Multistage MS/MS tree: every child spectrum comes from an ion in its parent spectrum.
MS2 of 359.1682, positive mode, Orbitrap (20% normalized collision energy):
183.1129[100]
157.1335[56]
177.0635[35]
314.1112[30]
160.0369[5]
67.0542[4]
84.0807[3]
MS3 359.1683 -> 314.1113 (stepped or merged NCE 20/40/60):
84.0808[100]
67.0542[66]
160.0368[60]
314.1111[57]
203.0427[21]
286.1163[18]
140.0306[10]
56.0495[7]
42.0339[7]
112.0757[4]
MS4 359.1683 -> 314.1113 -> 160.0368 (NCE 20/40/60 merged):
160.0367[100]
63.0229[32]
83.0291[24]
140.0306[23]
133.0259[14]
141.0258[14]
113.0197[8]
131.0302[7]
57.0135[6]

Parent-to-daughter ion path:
C16H22F3N4O2+ -(C2H7N)-> C14H15F3N3O2+ -(C7H10N2O2)-> C7H5F3N+
Adduct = [M+H]+
Formula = C16H21F3N4O2
Smiles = C(C)NC(=O)C1(CNC(=O)NCc2cnccc2C(F)(F)F)CCC1
